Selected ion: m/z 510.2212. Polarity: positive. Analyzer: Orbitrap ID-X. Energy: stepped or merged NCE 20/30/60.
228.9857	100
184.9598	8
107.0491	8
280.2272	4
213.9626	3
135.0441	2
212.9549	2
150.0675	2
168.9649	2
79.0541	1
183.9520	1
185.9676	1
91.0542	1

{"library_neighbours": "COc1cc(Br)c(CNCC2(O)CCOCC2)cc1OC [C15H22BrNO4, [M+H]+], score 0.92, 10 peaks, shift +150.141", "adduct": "[M]+", "formula": "C26H41BrNO4+", "fragments": "280.2272 C17H30NO2+; 228.9857 C9H10BrO2+; 184.9598 C7H6BrO+; 107.0491 C7H7O+", "class": "Monoterpenoids", "smiles": "COc1cc(Br)c(C[N+]2(CCOCCC3CCC4CC3C4(C)C)CCOCC2)cc1OC", "name": "Pinaverium"}
